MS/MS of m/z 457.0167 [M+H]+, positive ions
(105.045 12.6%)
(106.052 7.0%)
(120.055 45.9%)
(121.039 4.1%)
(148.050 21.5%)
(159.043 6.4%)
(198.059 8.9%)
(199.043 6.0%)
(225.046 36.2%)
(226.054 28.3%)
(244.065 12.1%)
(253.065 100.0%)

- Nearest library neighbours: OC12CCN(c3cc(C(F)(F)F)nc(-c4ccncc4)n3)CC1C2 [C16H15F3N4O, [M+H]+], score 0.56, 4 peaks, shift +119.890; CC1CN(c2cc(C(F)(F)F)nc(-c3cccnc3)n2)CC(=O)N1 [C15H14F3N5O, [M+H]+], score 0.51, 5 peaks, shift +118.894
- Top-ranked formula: C16H14FIN4O3
- Label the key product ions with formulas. 159.043 C8H5N3O+, 148.050 C7H6N3O+
- What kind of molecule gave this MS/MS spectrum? Organoheterocyclic compounds / Imidazopyridines
- What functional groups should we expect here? amide; alcohol; aniline nitrogen; benzene ring; pyridine; imidazole; aryl fluoride
- 2D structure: O=C(NOCCO)c1ccc2cncn2c1Nc1ccc(I)cc1F
- Instrument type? Orbitrap ID-X
- Which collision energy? NCE 60
